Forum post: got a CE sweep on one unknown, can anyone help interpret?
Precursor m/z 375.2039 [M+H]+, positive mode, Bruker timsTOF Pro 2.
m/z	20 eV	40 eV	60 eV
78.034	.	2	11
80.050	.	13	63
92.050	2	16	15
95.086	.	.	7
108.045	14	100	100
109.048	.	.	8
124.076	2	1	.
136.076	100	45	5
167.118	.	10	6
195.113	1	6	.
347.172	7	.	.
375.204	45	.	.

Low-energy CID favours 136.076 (C8H10NO+), whereas high-energy CID favours 108.045 (C6H6NO+).
{"formula": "C19H26N4O4", "smiles": "CCOc1ncccc1CNC(=O)CN1C(=O)NC2(CCCCC2C)C1=O", "name": "N-[(2-ethoxypyridin-3-yl)methyl]-2-{6-methyl-2,4-dioxo-1,3-diazaspiro[4.5]decan-3-yl}acetamide"}
